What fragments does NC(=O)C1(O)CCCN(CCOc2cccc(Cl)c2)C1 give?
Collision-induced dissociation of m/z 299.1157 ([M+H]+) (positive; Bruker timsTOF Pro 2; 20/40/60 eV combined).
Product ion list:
82.066|46
91.055|33
96.081|43
108.081|39
110.097|41
126.091|176
184.053|36
238.101|43
254.095|429
264.079|49
281.105|67
299.116|999
CCS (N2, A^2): 170.6
